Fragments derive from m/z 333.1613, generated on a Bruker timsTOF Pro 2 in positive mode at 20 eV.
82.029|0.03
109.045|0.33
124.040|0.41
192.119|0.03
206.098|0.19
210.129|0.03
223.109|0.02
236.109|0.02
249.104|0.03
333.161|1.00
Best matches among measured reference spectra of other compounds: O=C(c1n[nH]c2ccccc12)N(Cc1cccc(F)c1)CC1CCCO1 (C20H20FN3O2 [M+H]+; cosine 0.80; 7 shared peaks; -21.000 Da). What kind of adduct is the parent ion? [M+H]+. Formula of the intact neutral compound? C18H21FN2O3. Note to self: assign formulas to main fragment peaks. 249.104 C13H14FN2O2+; 210.129 C12H17FNO+; 206.098 C12H13FNO+; 192.119 C12H15FN+; 124.040 C6H6NO2+; 109.045 C7H6F+; 82.029 C4H4NO+. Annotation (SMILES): Cc1noc(C)c1C(=O)N(Cc1cccc(F)c1)CC1CCCO1.
